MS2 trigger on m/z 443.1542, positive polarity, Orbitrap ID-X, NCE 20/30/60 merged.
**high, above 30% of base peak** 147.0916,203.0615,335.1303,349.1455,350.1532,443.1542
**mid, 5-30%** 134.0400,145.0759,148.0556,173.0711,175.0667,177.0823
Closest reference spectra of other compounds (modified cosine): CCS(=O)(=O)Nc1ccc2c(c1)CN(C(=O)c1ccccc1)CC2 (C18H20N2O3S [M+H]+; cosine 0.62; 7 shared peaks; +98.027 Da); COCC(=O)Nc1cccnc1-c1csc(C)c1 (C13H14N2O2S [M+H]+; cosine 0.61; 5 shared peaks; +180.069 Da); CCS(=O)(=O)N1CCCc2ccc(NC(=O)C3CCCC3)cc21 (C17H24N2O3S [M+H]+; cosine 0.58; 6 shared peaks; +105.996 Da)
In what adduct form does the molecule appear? [M+H]+
Formulas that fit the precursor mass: C14H24F6N4O3S (-0.9 ppm), C22H23FN4O3S (-1.3 ppm), C19H24F2N4O4S (-3.9 ppm), C17H18F4N8O2 (-4.4 ppm); 125 CHNOPSFCl formulas within 5 ppm
State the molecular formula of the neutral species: C22H23FN4O3S
Ion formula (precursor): C22H24FN4O3S+
Main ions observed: 349.1455 C20H18FN4O+, 335.1303 C19H16FN4O+, 203.0615 C11H8FN2O+, 177.0823 C10H10FN2+, 147.0916 C9H11N2+
SMILES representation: CCS(=O)(=O)N1CCCc2cc(NC(=O)c3cc(-c4ccc(F)cc4)nn3C)ccc21
